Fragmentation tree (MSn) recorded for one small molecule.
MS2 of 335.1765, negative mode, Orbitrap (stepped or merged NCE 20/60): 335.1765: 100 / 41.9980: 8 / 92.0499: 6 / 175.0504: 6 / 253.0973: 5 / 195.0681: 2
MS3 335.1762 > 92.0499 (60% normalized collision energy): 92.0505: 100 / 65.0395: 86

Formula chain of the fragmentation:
C21H23N2O2- -(C15H17NO2)-> C6H6N-
Which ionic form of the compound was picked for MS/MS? [M-H]-. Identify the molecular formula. C21H24N2O2. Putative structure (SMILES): CN(C(=O)c1cccc(NC(=O)c2ccccc2)c1)C1CCCCC1. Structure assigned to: 3-(benzoylamino)-N-cyclohexyl-N-methylbenzamide.
